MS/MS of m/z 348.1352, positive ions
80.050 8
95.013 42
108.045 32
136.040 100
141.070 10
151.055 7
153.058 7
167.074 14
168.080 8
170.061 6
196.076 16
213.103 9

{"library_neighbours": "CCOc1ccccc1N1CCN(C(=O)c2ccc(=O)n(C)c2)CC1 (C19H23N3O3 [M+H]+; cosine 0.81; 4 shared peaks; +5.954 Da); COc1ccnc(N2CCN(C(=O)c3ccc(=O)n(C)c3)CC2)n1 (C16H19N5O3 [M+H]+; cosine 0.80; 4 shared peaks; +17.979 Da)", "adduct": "[M+H]+", "formula": "C20H17N3O3", "fragments": "213.103 C13H13N2O+; 196.076 C13H10NO+; 167.074 C12H9N+; 136.040 C7H6NO2+; 108.045 C6H6NO+", "smiles": "Cn1cc(C(=O)Nc2cccc(-c3ccc4c(c3)CCO4)n2)ccc1=O", "instrument": "Bruker timsTOF Pro 2", "collision_energy": "60 eV", "ccs": "188.1"}
